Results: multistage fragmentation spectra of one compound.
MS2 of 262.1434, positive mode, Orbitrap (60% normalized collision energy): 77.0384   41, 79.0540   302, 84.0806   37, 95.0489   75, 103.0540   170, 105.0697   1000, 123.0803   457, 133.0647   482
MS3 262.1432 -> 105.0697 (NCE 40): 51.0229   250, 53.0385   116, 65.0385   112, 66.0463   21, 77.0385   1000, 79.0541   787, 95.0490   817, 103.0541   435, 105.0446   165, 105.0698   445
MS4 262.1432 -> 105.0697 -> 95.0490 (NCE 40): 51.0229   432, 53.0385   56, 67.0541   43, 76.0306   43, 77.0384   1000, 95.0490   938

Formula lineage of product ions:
C15H20NO3+ -(C7H11NO3)-> C8H9+
Adduct	[M+H]+
Formula	C15H19NO3
Name	1-(3,5-DIMETHYLBENZOYL)PIPERIDINE-2-CARBOXYLIC ACID
Smiles	Cc1cc(C)cc(C(=O)N2CCCCC2C(=O)O)c1
